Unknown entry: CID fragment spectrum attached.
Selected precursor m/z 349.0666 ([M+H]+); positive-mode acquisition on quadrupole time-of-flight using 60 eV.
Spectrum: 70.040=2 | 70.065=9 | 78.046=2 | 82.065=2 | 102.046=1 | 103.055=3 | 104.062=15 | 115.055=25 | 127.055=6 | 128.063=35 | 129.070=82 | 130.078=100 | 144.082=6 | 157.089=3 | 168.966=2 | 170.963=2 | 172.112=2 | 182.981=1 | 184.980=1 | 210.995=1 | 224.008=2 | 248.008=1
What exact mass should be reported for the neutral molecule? 348.0586. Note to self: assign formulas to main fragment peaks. 130.078 C10H10+; 129.070 C10H9+; 128.063 C10H8+; 115.055 C9H7+; 104.062 C8H8+. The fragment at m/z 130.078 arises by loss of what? C5H8BrN4O. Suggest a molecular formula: C15H17BrN4O. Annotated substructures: amide; benzene ring; pyrrolidine; aryl bromide. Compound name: 1-[2-(3-bromophenyl)pyrrolidin-1-yl]-2-(1H-1,2,4-triazol-1-yl)propan-1-one. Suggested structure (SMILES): CC(C(=O)N1CCCC1c1cccc(Br)c1)n1cncn1.
